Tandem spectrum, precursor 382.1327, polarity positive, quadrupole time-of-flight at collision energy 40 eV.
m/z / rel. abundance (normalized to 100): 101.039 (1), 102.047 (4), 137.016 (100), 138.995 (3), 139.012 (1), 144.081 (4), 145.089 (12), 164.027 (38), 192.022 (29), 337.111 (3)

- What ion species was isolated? [M+H]+
- So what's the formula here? C21H20ClN3O2
- Which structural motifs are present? amide, tertiary amine, benzene ring, pyrrolidine, aryl chloride
- Annotated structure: NC(=O)C1(c2ccccc2)CCN(Cc2coc(-c3ccc(Cl)cc3)n2)C1
